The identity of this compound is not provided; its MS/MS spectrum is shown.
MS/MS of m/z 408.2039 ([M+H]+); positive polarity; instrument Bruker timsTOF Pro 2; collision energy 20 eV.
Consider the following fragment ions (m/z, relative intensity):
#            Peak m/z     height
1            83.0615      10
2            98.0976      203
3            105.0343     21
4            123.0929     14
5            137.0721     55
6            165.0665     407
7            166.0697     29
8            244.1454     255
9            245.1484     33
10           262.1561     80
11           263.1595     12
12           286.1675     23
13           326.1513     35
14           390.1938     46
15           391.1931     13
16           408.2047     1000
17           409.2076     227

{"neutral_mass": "407.1957", "formula": "C22H25N5O3", "rdbe": "13", "groups": "amide; benzene ring", "smiles": "c1ccc(-c2nc(C3CCCCCN3C(=O)CCc3nc(C4CC4)no3)no2)cc1"}
